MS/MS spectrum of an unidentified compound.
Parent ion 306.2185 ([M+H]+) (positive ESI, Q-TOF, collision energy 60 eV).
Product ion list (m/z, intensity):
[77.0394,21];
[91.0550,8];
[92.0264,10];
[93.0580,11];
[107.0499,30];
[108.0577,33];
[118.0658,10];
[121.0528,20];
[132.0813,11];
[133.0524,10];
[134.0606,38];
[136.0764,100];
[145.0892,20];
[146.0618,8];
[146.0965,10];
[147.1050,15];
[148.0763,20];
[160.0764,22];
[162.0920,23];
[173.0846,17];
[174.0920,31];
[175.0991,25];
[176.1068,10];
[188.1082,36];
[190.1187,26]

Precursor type [M+H]+; M(neutral) = 306.2185 - 1.0073 = 305.2112 Da.
Entry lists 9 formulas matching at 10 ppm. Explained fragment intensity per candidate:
C14H28FN3O3 -0.8 ppm, 14%
C17H27N3O2 +2.9 ppm, 95%
C12H28ClN7 +5.7 ppm, 69%
C10H24FN9O +8.0 ppm, 38%
C12H25F2N7 -8.9 ppm, 15%
best_formula=C17H27N3O2 ppm_error=+2.9 rdbe=6
Sub-formulas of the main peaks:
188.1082 C12H14NO+, loss of C5H14N2O
175.0991 C11H13NO+, loss of C6H15N2O
174.0920 C11H12NO+, loss of C6H16N2O
162.0920 C10H12NO+, loss of C7H16N2O
136.0764 C8H10NO+, loss of C9H18N2O
134.0606 C8H8NO+, loss of C9H20N2O
107.0499 C7H7O+, loss of C10H21N3O
Here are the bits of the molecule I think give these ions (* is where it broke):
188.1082 *CC1CCN(c2cccc(OC)c2)C1
175.0991 *C1CCN(c2cccc(OC)c2)C1
174.0920 *C1CCN(c2cccc(OC)c2)C1
107.0499 *c1cccc(OC)c1
ID: C(=O)(NCC1CCN(c2cccc(OC)c2)C1)NC(C)CC  FORMULA: C17H27N3O2
